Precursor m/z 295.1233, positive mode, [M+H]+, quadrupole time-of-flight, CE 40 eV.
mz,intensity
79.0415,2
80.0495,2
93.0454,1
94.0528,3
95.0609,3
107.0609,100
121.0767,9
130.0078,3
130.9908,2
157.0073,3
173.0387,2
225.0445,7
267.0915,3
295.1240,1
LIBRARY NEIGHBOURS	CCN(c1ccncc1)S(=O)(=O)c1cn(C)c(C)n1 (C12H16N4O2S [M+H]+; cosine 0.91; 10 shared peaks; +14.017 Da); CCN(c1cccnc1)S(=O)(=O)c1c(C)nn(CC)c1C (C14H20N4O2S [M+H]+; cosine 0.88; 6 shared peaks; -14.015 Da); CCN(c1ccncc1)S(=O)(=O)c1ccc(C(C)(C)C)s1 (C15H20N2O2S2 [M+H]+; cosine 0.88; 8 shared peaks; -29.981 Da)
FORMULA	C13H18N4O2S
NAME	N-ethyl-1-(propan-2-yl)-N-(pyridin-4-yl)-1H-imidazole-4-sulfonamide
SMILES	CCN(c1ccncc1)S(=O)(=O)c1cn(C(C)C)cn1
